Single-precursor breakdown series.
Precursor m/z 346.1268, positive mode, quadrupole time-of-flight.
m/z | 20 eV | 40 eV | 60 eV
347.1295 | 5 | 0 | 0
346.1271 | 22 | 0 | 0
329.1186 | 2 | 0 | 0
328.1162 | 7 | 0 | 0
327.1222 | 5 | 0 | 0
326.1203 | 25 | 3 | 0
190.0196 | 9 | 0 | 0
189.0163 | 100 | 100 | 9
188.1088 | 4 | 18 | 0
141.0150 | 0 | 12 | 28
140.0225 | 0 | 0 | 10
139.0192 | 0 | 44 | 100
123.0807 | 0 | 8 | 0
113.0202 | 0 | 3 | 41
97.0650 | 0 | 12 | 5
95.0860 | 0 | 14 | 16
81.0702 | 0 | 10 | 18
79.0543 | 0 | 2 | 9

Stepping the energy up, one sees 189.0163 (C8H4F3O2+) lose its lead to 139.0192 (C7H4FO2+).
ADDUCT: [M+H]+
FRAGMENTS: 326.1203 C16H18F2NO4+; 189.0163 C8H4F3O2+; 141.0150 C7H3F2O+; 139.0192 C7H4FO2+; 113.0202 C6H3F2+; 97.0650 C6H9O+; 95.0860 C7H11+; 81.0702 C6H9+
FORMULA: C16H18F3NO4
SMILES: O=C(O)CCC1CCCN(C(=O)c2ccc(F)cc2OC(F)F)C1
